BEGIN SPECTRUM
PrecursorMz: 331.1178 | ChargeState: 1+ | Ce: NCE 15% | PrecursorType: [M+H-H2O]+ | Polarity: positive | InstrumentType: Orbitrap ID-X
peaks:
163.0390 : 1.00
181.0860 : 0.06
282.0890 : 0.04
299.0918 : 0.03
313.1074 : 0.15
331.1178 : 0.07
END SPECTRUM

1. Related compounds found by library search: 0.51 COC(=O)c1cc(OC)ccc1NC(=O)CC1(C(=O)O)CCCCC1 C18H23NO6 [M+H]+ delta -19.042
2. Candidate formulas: C14H25ClN4S2 (+0.5 ppm), C18H20O7 (+0.5 ppm), C12H13FN10O2 (+1.1 ppm), C19H21FO3S (+4.4 ppm); 45 CHNOPSFCl formulas within 5 ppm
3. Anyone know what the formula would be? C18H20O7
4. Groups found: alcohol, methoxy, benzene ring
5. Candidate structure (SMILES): c1c(C(O)c2cc3c(cc2CO)OCO3)cc(OC)c(OC)c1OC
